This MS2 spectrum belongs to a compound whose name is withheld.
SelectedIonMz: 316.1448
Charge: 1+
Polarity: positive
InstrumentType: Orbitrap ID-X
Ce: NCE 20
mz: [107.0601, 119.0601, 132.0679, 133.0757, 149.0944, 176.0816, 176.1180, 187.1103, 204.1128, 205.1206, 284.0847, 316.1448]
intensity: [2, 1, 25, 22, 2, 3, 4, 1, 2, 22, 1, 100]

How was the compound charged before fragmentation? [M+H]+. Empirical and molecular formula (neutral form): C17H18FN3O2. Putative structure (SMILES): c1(N2CC(NC(=O)C(C)Oc3ccccc3F)C2)ccccn1.
